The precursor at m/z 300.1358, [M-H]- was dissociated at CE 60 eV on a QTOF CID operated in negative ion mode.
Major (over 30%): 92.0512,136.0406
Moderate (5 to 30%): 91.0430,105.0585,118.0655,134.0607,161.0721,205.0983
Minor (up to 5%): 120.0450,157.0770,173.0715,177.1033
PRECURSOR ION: C16H18N3O3-
FORMULA: C16H19N3O3
GROUPS: amide; nitrile; benzene ring; morpholine
NAME: 4-cyano-N-[3-(morpholine-4-carbonyl)phenyl]butanamide
SMILES: N#CCCCC(=O)Nc1cccc(C(=O)N2CCOCC2)c1
